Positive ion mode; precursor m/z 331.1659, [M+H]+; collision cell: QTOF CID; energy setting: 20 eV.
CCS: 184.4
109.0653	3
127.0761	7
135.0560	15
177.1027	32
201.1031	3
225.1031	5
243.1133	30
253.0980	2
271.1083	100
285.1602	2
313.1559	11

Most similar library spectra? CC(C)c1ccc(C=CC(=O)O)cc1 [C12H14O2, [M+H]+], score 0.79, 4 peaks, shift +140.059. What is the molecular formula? C18H22N2O4. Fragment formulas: 271.1083 C15H15N2O3+, 243.1133 C14H15N2O2+, 177.1027 C10H13N2O+. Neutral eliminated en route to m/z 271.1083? C3H8O. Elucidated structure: c1(OC(C)C)ccc(C#N)cc1NC(=O)CC1(C(=O)O)CCCC1.
